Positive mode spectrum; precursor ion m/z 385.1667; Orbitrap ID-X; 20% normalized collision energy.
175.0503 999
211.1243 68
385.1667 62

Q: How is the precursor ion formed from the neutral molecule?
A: [M+H]+
Q: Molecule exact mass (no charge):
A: 384.1598
Q: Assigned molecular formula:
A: C20H21FN4O3
Q: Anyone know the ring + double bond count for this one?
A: 12
Q: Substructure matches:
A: amide; methoxy; aniline nitrogen; benzene ring; piperazine; imidazole; aryl fluoride
Q: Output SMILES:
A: COc1cc(F)ccc1N1CCN(C(=O)c2ccc3[nH]c(=O)n(C)c3c2)CC1
Q: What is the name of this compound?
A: 6-[4-(4-fluoro-2-methoxyphenyl)piperazine-1-carbonyl]-1-methyl-2,3-dihydro-1H-1,3-benzodiazol-2-one
